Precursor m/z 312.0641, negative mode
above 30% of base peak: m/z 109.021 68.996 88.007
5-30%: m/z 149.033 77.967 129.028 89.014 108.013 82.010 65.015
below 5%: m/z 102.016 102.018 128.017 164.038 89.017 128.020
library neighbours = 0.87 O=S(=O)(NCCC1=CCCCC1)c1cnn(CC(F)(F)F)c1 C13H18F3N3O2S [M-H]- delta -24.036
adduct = [M-H]-
formula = C10H14F3N3O3S
fragments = 149.033 C5H4F3N2-, 109.021 C5H2FN2-, 108.013 C2H6NO2S-, 77.967 NO2S-, 68.996 CF3-
groups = sulfonamide, pyrazole, trifluoromethyl
smiles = CC1(NS(=O)(=O)c2cnn(CC(F)(F)F)c2)CCOC1
instrument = Bruker timsTOF Pro 2
collision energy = 60 eV
ccs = 164.3
